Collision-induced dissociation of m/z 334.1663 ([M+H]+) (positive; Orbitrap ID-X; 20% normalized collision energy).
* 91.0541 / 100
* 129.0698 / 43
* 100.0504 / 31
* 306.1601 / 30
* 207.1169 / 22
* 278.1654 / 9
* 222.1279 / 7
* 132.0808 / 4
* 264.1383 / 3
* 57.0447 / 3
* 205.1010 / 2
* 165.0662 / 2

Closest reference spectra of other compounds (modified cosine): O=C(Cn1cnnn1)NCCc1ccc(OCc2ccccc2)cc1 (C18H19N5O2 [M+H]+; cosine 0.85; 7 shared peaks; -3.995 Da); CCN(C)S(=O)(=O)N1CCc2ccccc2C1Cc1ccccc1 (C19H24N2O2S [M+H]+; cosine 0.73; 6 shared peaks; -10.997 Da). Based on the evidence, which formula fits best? C19H19N5O. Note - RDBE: 13. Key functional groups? amide; benzene ring. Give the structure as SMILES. O=C(Cn1cnnn1)N1CCc2ccccc2C1Cc1ccccc1.
